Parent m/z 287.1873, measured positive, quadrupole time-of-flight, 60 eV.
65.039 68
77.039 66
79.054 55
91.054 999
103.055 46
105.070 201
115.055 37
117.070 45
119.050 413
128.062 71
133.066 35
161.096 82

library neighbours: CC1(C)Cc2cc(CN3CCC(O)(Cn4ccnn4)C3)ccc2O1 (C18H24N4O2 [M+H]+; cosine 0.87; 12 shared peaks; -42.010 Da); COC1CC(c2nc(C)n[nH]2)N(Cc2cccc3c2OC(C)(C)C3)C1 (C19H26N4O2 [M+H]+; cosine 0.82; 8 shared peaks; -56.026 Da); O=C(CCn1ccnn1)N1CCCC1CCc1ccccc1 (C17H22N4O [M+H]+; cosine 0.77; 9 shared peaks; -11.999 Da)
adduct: [M+H]+
neutral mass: 286.1794
candidate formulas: C8H24ClFN8 (+1.3 ppm), C16H22N4O (+2.3 ppm), C16H30S2 (+4.0 ppm); 11 CHNOPSFCl formulas within 10 ppm
formula: C16H22N4O
precursor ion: C16H23N4O+
smiles: Cn1ncnc1CN(C)Cc1cccc2c1OC(C)(C)C2
